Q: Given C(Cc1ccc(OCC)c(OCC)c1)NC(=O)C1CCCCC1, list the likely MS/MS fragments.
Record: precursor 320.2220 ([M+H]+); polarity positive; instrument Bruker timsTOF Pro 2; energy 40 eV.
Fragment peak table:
+++ above 30% of base peak: 137.0603 [C8H9O2+], 165.0916 [C10H13O2+] | ++ 5-30%: 83.0861 [C6H11+], 119.0498 [C8H7O+], 91.0549 [C7H7+], 193.1233 [C12H17O2+] | + below 5%: 109.0654 [C7H9O+], 164.0839 [C10H12O2+]
